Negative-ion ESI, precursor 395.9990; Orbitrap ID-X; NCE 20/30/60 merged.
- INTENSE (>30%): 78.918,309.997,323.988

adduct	[M-H]-
formula	C18H12BrN3O3
fragments	309.997 C15H9BrN3-, 78.918 Br-
diagnostic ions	78.918 = bromide
groups	benzene ring, indole, aryl bromide
name	BIO-Acetoxime
smiles	CC(=O)ON=C1C(c2c(O)[nH]c3cc(Br)ccc23)=Nc2ccccc21
